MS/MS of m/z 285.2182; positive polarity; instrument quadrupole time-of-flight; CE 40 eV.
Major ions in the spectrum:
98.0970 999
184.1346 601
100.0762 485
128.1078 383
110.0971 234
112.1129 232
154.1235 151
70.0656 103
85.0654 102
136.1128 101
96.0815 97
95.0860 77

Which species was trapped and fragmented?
[M+H]+
Provide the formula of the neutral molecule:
C15H28N2O3
SMILES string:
C1OCC2(CCC2)N(C)C1(CO)CNCC1(O)CCC1
